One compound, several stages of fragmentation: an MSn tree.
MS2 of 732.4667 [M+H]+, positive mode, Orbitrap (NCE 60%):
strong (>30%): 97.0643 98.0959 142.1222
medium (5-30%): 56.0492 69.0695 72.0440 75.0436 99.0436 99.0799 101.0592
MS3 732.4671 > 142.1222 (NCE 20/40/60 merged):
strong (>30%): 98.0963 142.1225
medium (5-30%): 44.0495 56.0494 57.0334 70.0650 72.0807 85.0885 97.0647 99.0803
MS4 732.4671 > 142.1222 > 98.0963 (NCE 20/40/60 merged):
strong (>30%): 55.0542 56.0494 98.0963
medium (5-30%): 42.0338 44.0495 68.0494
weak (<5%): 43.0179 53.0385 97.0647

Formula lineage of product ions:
C41H66NO10+ -(C33H50O9)-> C8H16NO+ -(C2H4O)-> C6H12N+
Formula: C41H65NO10
Smiles: CCC1CCCC(OC2CCC(N(C)C)C(C)O2)C(C)C(=O)C2=CC3C(C=CC4CC(OC5OC(C)C(OC)C(OC)C5OC)CC43)C2CC(=O)O1
Name: Spinosyn A
